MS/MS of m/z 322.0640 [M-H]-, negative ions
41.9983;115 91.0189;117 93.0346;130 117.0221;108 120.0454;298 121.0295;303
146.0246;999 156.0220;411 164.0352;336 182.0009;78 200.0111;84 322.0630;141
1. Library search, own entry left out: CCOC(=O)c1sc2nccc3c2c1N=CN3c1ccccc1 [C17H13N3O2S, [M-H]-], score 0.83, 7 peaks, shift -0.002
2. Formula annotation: C16H15ClFNO3
3. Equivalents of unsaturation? 9
4. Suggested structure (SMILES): O=C(NCc1ccc(Cl)c(O)c1)OCCc1ccc(F)cc1
5. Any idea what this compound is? 4-FLUOROPHENETHYL 4-CHLORO-3-HYDROXYBENZYLCARBAMATE
6. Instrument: Orbitrap ID-X, MSn scans merged into one pseudo-MS2
7. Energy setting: NCE 20/30/40/60 merged
